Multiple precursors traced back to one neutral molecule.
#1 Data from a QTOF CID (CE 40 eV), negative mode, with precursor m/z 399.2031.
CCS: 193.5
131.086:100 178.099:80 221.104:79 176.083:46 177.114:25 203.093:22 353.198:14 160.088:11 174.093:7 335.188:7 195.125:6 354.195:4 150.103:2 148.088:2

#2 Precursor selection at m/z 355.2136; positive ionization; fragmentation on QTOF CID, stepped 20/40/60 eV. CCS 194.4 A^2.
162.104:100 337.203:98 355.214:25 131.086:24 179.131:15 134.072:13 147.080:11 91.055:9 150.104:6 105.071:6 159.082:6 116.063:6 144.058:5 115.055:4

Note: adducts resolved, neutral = 354.2049 from 399.2031 as [M+HCOO]-; 354.2063 from 355.2136 as [M+H]+.
formula: C20H26N4O2
fragments: from the [M+HCOO]- precursor, 221.104 C10H13N4O2-; 178.099 C9H12N3O-; 177.114 C9H13N4-; 176.083 C9H10N3O-; 131.086 C10H11-
smiles: OC1CC(c2nnc(C)[nH]2)CC1CNC(=O)CC=Cc1ccc(C)cc1
